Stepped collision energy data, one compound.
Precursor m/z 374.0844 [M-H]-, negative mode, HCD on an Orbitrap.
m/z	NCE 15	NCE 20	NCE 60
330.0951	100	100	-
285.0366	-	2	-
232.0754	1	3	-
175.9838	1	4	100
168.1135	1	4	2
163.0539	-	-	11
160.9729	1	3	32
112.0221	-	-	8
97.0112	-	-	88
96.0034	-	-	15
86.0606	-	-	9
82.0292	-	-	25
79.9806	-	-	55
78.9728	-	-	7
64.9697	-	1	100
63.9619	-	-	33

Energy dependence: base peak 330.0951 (C13H20N3O3S2-) at low CE -> 175.9838 (C5H6NO2S2-) at high CE.
FORMULA	C14H21N3O5S2
SMILES	CCNC(=O)CN1CCN(S(=O)(=O)c2cc(C(=O)O)sc2C)CC1
